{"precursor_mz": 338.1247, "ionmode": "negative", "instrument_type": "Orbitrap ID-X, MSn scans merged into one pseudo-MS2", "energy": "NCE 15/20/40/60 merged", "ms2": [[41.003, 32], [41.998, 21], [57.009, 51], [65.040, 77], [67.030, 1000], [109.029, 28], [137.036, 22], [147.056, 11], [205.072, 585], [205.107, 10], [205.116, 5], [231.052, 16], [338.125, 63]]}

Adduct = [M-H]-
Candidate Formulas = C11H18N9O2P (-0.4 ppm), C13H21F3N3O2P (-1.1 ppm), C7H18ClF4N9 (+2.9 ppm), C17H17N5O3 (-3.4 ppm); 25 CHNOPSFCl formulas within 5 ppm
Formula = C17H17N5O3
Fragments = 205.072 C9H9N4O2-; 67.030 C3H3N2-; 65.040 C5H5-; 57.009 CHN2O-
Smiles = Cc1ccc(NC(=O)NNC(=O)c2ccc(Cn3cccn3)o2)cc1
